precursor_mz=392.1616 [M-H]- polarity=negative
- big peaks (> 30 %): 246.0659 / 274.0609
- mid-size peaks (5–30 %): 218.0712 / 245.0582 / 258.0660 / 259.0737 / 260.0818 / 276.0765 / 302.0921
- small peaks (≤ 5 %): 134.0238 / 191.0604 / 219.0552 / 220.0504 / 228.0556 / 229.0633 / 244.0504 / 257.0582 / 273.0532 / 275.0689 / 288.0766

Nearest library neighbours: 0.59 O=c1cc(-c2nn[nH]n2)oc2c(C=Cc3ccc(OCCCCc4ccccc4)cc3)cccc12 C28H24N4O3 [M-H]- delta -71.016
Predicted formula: C22H23N3O4
Please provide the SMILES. C#Cc1cccc(Nc2ncnc3cc(OCCOC)c(OCCOC)cc23)c1
Name: Erlotinib
MS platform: Orbitrap ID-X
Energy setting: NCE 60%
